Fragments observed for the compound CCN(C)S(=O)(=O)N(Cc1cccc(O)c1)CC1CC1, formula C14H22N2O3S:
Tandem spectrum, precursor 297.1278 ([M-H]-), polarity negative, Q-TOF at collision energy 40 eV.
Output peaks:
strong: [133.0208 [C4H7NO2S-] 163.0549 [C5H11N2O2S-] 191.0858 [C7H15N2O2S-]]
medium: [63.9632 [O2S-] 106.0424 [C7H6O-] 107.0509 [C7H7O-] 134.0283 [C4H8NO2S-] 164.1079 [C10H14NO-]]
weak: [64.9708 [HO2S-] 93.9974 [CH4NO2S-]]
